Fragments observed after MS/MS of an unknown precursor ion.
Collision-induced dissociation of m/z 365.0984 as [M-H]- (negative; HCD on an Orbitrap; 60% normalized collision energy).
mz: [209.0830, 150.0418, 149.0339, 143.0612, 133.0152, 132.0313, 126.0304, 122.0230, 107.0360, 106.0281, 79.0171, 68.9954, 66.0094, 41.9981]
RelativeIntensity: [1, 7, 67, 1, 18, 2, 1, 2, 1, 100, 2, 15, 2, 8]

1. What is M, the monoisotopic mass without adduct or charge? 366.1052
2. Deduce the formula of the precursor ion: C15H12F3N6O2-
3. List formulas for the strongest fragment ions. 150.0418 C5H4N5O-, 133.0152 C5HN4O-, 106.0281 C4H2N4-, 68.9954 CF3-, 41.9981 CNO-
4. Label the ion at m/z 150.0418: C5H4N5O-
5. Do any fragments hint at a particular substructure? 41.9981 = cyanate
6. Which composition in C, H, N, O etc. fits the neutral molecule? C15H13F3N6O2
7. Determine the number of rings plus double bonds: 11
8. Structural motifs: amide; aniline nitrogen; benzene ring; imidazole; pyrimidine; trifluoromethyl
9. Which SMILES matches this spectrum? C(=O)(NCc1ccc(COc2nc(N)nc3nc[nH]c23)cc1)C(F)(F)F
